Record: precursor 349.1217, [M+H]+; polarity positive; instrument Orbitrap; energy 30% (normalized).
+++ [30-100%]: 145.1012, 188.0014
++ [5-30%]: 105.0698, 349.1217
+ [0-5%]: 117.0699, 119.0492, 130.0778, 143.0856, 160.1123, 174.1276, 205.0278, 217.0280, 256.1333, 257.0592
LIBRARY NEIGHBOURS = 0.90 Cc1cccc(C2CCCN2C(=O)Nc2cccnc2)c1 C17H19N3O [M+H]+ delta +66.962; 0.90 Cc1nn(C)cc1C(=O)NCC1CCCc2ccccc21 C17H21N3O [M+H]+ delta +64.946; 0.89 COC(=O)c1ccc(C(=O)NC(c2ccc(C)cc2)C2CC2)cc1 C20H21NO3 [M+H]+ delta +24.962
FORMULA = C17H20N2O4S
RDBE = 9
NAME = N-methyl-4-[3-(2-methylphenyl)pyrrolidine-1-carbonyl]furan-2-sulfonamide
SMILES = c1ccc(C2CCN(C(=O)c3coc(S(=O)(=O)NC)c3)C2)c(C)c1
